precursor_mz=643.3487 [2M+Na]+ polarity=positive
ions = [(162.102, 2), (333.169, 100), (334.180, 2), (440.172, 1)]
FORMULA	C18H22N4O
FRAGMENTS	333.169 C18H22N4NaO+
SMILES	c1cnc(N2CCCC(NC(=O)c3ccccc3CC)C2)nc1
INSTRUMENT	Bruker timsTOF Pro 2
COLLISION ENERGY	20/40/60 eV combined
CCS	246.3
